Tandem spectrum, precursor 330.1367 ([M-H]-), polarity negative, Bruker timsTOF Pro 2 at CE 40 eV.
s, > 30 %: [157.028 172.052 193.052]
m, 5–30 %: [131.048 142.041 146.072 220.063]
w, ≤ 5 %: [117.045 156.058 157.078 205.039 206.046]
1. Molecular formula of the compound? C19H17N5O
2. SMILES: CNc1ccc(C#N)cc1NC(=O)c1cnn(Cc2ccccc2)c1
